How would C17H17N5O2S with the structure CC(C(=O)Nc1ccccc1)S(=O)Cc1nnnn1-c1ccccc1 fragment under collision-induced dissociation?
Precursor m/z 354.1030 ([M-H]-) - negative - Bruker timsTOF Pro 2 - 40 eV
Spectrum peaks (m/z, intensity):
73.971 7 | 85.971 4 | 92.051 81 C6H6N- | 96.998 14 | 109.010 2 | 116.051 52 C8H6N- | 117.047 100 | 124.023 71 | 129.044 2 | 129.048 5 | 142.066 5 | 146.061 3 C9H8NO- | 157.051 3 C8H5N4- | 207.093 39 | 248.095 2 | 261.104 56
CCS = 176.5
